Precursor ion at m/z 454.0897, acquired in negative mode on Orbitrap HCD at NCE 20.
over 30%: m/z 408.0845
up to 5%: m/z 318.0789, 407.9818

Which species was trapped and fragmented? [M+HCOO]-. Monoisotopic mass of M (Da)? 409.0919. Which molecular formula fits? C21H19N3O2S2. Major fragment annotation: 408.0845 C21H18N3O2S2-. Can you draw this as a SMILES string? N(C(=O)Cc1ccsc1)c1ccc2c(c1)Sc1ncccc1C(=O)N2C(C)C. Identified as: N-(6-isopropyl-5-oxo-5,6-dihydropyrido[2,3-b][1,5]benzothiazepin-9-yl)-2-(3-thienyl)acetamide.
